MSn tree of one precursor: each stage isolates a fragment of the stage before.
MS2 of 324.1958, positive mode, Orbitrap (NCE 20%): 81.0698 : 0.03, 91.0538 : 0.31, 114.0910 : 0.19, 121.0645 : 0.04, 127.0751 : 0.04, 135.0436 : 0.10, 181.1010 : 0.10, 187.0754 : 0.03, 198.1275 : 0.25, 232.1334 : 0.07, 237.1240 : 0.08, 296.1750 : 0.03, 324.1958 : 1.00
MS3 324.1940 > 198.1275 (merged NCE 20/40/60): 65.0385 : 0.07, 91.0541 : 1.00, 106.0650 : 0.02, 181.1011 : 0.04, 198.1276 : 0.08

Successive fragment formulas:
C21H26NO2+ -(C7H10O2)-> C14H16N+
Adduct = [M+H]+
Formula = C21H25NO2
Smiles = O=C(O)C1CCC(N(Cc2ccccc2)Cc2ccccc2)CC1
